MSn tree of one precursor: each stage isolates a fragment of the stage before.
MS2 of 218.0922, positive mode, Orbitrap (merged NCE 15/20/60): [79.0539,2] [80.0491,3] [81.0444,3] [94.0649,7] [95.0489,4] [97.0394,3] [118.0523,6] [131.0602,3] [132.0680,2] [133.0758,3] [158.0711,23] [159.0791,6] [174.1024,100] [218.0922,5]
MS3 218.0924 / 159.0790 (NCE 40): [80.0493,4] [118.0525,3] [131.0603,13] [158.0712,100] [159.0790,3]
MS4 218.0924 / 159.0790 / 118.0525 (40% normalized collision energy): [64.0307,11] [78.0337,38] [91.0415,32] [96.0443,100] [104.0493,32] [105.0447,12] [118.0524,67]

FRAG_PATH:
C11H12N3O2+, minus C2H3O2 gives C9H9N3+, minus C2H3N gives C7H6N2+
ADDUCT	[M+H]+
FORMULA	C11H11N3O2
SMILES	Cc1cc(C(=O)O)c(C)n1-c1ncccn1
